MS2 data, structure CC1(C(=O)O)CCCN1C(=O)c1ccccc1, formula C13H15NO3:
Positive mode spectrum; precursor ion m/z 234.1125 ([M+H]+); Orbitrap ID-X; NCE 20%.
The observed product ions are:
#MZ,intensity,Ion
84.080,468,C5H10N+
105.033,999,C7H5O+
188.107,297,C12H14NO+
234.112,102,C13H16NO3+
